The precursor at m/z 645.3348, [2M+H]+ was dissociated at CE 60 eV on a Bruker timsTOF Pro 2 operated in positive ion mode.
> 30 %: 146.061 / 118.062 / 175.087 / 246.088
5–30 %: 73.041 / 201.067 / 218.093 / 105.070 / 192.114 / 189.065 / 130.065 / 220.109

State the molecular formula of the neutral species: C15H22N4O4
Compound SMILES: CC(C)OCc1cccc(CNC(=O)NC(C(N)=O)C(N)=O)c1
